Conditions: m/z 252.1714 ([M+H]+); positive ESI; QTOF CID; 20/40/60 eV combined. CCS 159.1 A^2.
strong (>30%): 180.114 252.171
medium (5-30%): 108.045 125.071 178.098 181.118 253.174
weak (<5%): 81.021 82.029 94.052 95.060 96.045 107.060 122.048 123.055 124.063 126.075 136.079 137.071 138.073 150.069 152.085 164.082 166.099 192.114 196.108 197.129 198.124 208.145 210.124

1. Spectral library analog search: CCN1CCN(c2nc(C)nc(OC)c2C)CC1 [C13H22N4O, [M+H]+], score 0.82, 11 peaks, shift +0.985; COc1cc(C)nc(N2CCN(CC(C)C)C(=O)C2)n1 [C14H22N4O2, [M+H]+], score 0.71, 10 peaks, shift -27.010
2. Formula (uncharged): C13H21N3O2
3. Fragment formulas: 180.114 C9H14N3O+, 178.098 C9H12N3O+, 125.071 C6H9N2O+, 108.045 C6H6NO+, 82.029 C4H4NO+
4. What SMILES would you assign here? CCC1CN(c2nc(C)nc(OC)c2C)CCO1
